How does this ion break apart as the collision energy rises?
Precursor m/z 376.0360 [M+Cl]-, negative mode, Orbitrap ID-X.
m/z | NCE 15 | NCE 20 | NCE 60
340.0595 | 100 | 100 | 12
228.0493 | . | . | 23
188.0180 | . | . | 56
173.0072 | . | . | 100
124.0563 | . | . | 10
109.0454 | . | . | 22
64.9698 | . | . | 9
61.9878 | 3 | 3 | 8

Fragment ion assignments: 340.0595 C14H15FN3O2S2-; 109.0454 C7H6F-
What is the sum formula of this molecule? C14H16FN3O2S2
Compound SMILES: Cc1cc(S(=O)(=O)NC2CCN(c3nccs3)C2)ccc1F
